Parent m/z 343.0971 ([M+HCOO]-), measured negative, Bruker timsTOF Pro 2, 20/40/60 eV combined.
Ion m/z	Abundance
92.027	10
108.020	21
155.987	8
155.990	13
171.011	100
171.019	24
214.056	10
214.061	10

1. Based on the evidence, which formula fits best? C13H18N2O4S
2. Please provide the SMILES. c1cc(S(C)(=O)=O)ccc1OCCNC(=O)NC1CC1
3. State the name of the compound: 3-cyclopropyl-1-[2-(4-methanesulfonylphenoxy)ethyl]urea
